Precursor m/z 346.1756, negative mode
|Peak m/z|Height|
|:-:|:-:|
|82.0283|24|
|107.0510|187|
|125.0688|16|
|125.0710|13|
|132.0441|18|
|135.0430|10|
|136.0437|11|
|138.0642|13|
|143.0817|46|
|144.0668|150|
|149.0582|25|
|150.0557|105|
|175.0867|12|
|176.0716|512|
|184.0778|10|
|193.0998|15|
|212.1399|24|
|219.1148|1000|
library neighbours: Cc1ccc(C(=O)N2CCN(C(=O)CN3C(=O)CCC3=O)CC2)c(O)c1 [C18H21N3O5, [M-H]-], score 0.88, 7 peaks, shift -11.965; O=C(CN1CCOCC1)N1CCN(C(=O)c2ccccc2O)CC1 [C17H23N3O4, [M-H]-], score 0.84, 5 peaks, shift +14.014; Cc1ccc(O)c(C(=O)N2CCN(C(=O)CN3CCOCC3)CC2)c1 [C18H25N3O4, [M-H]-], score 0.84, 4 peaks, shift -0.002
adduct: [M-H]-
formula: C18H25N3O4
precursor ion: C18H24N3O4-
smiles: Cc1ccc(C(=O)N2CCN(C(=O)CN3CCOCC3)CC2)c(O)c1
instrument: Bruker timsTOF Pro 2
collision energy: 40 eV
ccs: 190.9
